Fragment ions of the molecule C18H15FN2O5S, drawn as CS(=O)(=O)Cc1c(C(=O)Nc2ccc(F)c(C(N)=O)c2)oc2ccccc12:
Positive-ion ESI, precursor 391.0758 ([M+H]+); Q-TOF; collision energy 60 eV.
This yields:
165.047=46; 175.034=35; 183.061=34; 190.067=32; 218.061=28; 237.058=51; 238.067=100; 239.051=34; 265.055=91; 266.061=89; 293.050=34; 294.056=40
Collision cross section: 190.5
